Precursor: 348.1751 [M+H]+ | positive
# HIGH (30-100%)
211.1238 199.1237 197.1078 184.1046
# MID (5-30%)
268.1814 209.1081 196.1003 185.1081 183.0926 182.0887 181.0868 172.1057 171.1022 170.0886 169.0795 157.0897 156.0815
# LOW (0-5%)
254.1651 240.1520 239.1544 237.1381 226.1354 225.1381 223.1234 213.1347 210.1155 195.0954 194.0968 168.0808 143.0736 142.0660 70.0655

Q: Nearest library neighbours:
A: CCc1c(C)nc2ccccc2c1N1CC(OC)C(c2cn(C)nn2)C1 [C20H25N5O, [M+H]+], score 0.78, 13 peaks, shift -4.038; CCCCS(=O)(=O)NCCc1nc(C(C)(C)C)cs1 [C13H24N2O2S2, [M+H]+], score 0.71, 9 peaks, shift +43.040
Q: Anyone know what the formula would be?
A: C18H25N3O2S
Q: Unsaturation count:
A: 8
Q: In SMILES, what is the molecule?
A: Cc1cnc2c(C)cccc2c1N1CCC(N(C)S(C)(=O)=O)CC1
Q: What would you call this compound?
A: N-[1-(3,8-dimethylquinolin-4-yl)piperidin-4-yl]-N-methylmethanesulfonamide
Q: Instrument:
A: Bruker timsTOF Pro 2
Q: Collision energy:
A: 60 eV
Q: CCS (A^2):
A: 184.4
